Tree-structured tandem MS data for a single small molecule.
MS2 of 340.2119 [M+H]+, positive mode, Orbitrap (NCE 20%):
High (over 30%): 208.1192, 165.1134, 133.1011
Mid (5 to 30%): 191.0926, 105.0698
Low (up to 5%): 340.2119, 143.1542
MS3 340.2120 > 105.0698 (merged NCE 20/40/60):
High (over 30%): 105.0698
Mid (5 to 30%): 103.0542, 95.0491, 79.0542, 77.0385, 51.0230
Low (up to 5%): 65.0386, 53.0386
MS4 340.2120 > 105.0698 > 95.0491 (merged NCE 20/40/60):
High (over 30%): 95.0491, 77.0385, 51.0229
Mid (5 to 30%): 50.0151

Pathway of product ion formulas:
C19H26N5O+ -(C11H17N5O)-> C8H9+
Formula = C19H25N5O
Smiles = CCC(NC(=O)N1CCN(c2cccnn2)CC1)c1ccc(C)cc1
